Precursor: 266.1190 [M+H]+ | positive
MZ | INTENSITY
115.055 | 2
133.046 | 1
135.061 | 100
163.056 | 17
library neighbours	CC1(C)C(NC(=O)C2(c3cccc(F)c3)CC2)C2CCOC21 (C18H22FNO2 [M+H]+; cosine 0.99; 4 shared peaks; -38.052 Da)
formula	C14H16FNO3
smiles	CCN(CC(=O)O)C(=O)C1(c2ccccc2F)CC1
instrument	Bruker timsTOF Pro 2
collision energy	20 eV
ccs	154.4
